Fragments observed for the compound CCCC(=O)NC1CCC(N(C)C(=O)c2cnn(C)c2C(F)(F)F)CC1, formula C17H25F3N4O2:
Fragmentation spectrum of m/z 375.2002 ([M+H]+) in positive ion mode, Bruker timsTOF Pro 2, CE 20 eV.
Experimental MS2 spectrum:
above 30% of base peak | 168.1389 [C10H18NO+],288.1322 [C13H17F3N3O+],305.1590 [C13H20F3N4O+],375.2008 [C17H26F3N4O2+]
5-30% | 88.0759 [C4H10NO+],112.1123 [C7H14N+],208.0695 [C7H9F3N3O+]
below 5% | 98.0969 [C6H12N+],177.0274 [C6H4F3N2O+],181.1704 [C11H21N2+]
CCS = 186.0
